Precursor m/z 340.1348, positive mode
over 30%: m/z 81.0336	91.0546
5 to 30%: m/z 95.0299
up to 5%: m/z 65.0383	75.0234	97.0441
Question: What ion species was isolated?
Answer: [M+H]+
Question: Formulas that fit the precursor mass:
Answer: C20H18FNO3 (+1.3 ppm), C16H17N7S (+2.7 ppm), C15H21N3O4S (+6.6 ppm), C13H23F2N3OS2 (+7.3 ppm); 56 CHNOPSFCl formulas within 10 ppm
Question: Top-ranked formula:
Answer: C20H18FNO3
Question: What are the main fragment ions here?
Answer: 95.0299 C6H4F+, 91.0546 C7H7+, 81.0336 C5H5O+
Question: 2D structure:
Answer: c1cc(F)ccc1OCC(=O)N(Cc1ccccc1)Cc1ccco1
Question: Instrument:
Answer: Bruker timsTOF Pro 2
Question: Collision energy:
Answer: 60 eV
Question: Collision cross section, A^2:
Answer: 180.7
